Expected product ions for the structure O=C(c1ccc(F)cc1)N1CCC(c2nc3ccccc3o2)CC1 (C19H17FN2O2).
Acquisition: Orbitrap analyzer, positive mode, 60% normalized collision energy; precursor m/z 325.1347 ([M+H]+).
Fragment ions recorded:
HIGH (above 30% of base peak):
123.0236
MID (5-30%):
113.0393 123.0344
